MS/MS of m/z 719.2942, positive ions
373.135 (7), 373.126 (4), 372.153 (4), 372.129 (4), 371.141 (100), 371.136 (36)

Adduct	[2M+Na]+
Neutral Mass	348.1508
Formula	C18H24N2O3S
Rdbe	8
Instrument	Bruker timsTOF Pro 2
Collision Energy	60 eV
Ccs	262.2
